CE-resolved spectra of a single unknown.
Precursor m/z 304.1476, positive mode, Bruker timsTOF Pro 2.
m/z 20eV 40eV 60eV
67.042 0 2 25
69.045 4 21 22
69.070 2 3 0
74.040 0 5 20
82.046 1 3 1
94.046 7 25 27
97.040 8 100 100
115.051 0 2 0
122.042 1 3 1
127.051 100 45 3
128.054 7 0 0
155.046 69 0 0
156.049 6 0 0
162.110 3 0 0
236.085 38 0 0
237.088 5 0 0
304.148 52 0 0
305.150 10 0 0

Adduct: [M+H]+
Fragments: 236.085 C8H12F2N3O3+, 155.046 C6H7N2O3+, 97.040 C4H5N2O+, 94.046 C3H6F2N+, 74.040 C3H5FN+, 69.045 C3H5N2+
Formula: C13H19F2N3O3
Smiles: Cc1noc(COCC(=O)N(CC(F)F)CC2CCC2)n1
